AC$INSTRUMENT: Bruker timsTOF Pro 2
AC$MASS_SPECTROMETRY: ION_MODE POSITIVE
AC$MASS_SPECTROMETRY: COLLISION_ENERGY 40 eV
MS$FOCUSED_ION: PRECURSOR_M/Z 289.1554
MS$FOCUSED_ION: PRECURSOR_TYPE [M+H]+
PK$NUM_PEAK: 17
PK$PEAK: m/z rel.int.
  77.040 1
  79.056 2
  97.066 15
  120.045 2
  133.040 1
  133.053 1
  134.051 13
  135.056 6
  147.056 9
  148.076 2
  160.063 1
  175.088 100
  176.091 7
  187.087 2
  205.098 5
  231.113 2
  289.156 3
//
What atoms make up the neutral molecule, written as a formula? C16H20N2O3. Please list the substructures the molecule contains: benzene ring, morpholine. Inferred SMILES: CC1CN(c2nc3ccccc3o2)CC2(CCCOC2)O1.
